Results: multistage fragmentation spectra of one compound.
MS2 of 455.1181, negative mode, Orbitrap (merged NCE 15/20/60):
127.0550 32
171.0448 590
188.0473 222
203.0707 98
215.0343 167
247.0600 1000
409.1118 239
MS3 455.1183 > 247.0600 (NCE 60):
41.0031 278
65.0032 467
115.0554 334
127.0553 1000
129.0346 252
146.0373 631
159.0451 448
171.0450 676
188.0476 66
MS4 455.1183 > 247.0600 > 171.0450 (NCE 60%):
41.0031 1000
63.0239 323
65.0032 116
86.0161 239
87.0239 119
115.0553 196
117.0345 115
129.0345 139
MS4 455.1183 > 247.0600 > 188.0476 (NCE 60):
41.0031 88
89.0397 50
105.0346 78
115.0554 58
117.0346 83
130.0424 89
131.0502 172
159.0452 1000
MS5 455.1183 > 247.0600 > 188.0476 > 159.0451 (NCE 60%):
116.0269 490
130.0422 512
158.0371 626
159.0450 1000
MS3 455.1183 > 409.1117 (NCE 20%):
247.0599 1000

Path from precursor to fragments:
C20H23O12- -(C7H12O7)-> C13H11O5- -(C2H4O3)-> C11H7O2-
C20H23O12- -(C7H12O7)-> C13H11O5- -(C2H3O2)-> C11H8O3- -(CHO)-> C10H7O2-
C20H23O12- -(CH2O2)-> C19H21O10-
Q: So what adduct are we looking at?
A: [M+HCOO]-
Q: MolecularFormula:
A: C19H22O10
Q: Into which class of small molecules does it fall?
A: Carbohydrates and carbohydrate conjugates
Q: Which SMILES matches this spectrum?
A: COc1cc(-c2c(C)cc(O)cc2OC2OC(CO)C(O)C(O)C2O)oc(=O)c1
Q: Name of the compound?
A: Aloenin
Q: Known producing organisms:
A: Aloe arborescens, Aloe vera, Aloe nyeriensis and others
